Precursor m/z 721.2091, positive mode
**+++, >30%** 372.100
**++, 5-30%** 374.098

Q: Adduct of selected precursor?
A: [2M+Na]+
Q: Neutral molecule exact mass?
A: 349.1096
Q: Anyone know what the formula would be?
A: C16H19N3O4S
Q: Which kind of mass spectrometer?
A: Bruker timsTOF Pro 2
Q: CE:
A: 40 eV
Q: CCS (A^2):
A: 249.8
